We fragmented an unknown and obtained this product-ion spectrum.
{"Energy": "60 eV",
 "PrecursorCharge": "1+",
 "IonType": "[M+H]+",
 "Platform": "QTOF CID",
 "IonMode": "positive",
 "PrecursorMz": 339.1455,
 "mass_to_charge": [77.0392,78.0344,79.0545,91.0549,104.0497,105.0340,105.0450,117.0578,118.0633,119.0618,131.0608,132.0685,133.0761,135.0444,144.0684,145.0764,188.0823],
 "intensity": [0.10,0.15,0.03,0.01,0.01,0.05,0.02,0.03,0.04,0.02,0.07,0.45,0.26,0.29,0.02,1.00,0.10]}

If [M+H]+ is correct, the neutral compound is 339.1455 - 1.0073 = 338.1382 Da.
Of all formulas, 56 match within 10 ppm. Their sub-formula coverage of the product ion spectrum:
C18H18N4O3 +1.0 ppm, 100%
C11H18N10OS -1.0 ppm, 98%
C15H19FN4O4 -2.4 ppm, 100%
C16H23N2O4P -3.9 ppm, 100%
C17H23ClN2O3 -4.4 ppm, 100%
Equal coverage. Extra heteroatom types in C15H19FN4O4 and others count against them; C18H18N4O3 stands (+1.0 ppm, RDBE 12).
Going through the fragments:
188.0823 C10H10N3O+, loss of C8H9NO2
145.0764 C9H9N2+, loss of C9H10N2O3
135.0444 C8H7O2+, loss of C10H12N4O; methylenedioxybenzyl or methoxybenzoyl
133.0761 C8H9N2+, loss of C10H10N2O3
132.0685 C8H8N2+, loss of C10H11N2O3
131.0608 C8H7N2+, loss of C10H12N2O3
77.0392 C6H5+, loss of C12H14N4O3; phenyl
Output: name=1-[(1,3-dioxaindan-5-yl)methyl]-3-(2-{imidazo[1,2-a]pyridin-2-yl}ethyl)urea; formula=C18H18N4O3; smiles=O=C(NCCc1cn2ccccc2n1)NCc1ccc2c(c1)OCO2
